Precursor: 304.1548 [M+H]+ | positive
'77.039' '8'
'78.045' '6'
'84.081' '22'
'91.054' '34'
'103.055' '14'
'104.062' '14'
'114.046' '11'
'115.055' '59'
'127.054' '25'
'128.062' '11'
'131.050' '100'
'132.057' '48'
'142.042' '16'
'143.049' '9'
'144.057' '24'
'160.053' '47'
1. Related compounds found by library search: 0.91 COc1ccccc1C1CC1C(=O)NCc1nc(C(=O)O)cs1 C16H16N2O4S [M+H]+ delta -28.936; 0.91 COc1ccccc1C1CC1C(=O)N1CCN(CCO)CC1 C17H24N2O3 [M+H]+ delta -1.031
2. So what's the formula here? C17H21NO4
3. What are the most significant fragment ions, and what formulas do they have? 160.053 C10H8O2+; 132.057 C9H8O+; 131.050 C9H7O+; 115.055 C9H7+; 91.054 C7H7+
4. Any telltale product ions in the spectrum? 91.054 = benzyl/tropylium
5. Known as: 1-[2-(3-methoxyphenyl)cyclopropanecarbonyl]-3-methylpyrrolidine-3-carboxylic acid
6. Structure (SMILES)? COc1cccc(C2CC2C(=O)N2CCC(C)(C(=O)O)C2)c1
7. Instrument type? Bruker timsTOF Pro 2
8. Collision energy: 60 eV
9. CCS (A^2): 175.3
